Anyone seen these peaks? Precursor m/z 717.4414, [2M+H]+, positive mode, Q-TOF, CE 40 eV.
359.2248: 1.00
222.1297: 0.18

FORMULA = C20H27FN4O
PRECURSOR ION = C40H55F2N8O2+
